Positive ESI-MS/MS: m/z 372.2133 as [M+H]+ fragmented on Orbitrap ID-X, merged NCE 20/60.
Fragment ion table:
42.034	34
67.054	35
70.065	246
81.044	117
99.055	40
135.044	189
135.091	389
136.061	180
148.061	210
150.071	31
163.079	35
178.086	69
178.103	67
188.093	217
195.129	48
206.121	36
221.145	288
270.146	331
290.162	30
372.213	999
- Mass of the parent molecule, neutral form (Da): 371.2070
- Give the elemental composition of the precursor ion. C18H26N7O2+
- Fragment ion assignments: 270.146 C13H16N7+, 188.093 C9H10N5+, 148.061 C6H6N5+, 135.091 C8H11N2+, 70.065 C4H8N+
- Assignment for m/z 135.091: C8H11N2+
- Fragment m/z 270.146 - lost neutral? C5H10O2
- Telltale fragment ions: 136.061 = protonated adenine
- Deduce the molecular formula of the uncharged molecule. C18H25N7O2
- Number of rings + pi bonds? 10
- Structural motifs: alcohol, piperidine, imidazole, pyrazole, pyrimidine
- Structure, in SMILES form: CC(CO)(CO)Cn1cnc2c(N3CCCC(c4ccn[nH]4)C3)ncnc21
